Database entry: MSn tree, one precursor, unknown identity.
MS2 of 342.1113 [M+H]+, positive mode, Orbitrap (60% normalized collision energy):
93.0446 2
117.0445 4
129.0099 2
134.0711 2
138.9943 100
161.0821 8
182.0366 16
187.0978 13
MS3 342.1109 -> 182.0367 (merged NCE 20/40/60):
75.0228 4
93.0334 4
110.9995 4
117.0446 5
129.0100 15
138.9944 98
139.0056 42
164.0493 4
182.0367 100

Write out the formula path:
C17H17ClN5O+ -(C8H8N4)-> C9H9ClNO+
{"formula": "C17H16ClN5O", "smiles": "c1cccn1-c1cc(NCCNC(=O)c2ccccc2Cl)ncn1"}
